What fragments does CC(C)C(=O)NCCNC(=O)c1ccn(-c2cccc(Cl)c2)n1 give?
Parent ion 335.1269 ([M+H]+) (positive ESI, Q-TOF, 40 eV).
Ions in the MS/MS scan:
Ion m/z: 114.092,142.053,204.033,205.017,247.075,248.059
Height: 24,3,80,80,10,100
label: C6H12NO+,C9H6N2+,C10H7ClN3+,C10H6ClN2O+,C12H12ClN4+,C12H11ClN3O+
Collision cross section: 185.9
